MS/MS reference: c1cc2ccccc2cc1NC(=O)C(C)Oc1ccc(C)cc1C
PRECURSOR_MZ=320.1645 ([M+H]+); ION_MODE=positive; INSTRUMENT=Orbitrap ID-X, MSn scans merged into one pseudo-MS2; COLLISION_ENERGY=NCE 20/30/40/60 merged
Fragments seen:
mass | 77.038 | 79.054 | 91.054 | 95.049 | 103.054 | 105.070 | 115.054 | 121.101 | 123.080 | 128.062 | 143.073 | 144.081 | 149.096 | 150.046 | 152.062 | 153.070 | 155.085 | 170.096 | 198.091 | 199.099
I | 39 | 37 | 18 | 23 | 21 | 64 | 22 | 20 | 9 | 11 | 39 | 22 | 100 | 13 | 44 | 18 | 42 | 69 | 34 | 14
assignment | C6H5+ | C6H7+ | C7H7+ | - | C8H7+ | C8H9+ | C9H7+ | C9H13+ | C8H11O+ | C10H8+ | C10H9N+ | C10H10N+ | C10H13O+ | - | - | - | - | C12H12N+ | C13H12NO+ | C13H13NO+
